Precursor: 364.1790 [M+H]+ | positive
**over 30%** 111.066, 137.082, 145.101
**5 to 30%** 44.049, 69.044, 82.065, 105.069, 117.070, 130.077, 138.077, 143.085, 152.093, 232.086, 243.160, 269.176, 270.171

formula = C17H25N5O2S
fragments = 270.171 C15H20N5+; 145.101 C11H13+; 138.077 C5H8N5+; 137.082 C6H9N4+; 130.077 C10H10+; 117.070 C9H9+; 111.066 C4H7N4+; 105.069 C8H9+
smiles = Cc1ccc(C2CCN(c3nnc(C(C)NS(C)(=O)=O)n3C)C2)cc1
name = N-(1-{4-methyl-5-[3-(4-methylphenyl)pyrrolidin-1-yl]-4H-1,2,4-triazol-3-yl}ethyl)methanesulfonamide
instrument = Orbitrap ID-X
collision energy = NCE 60
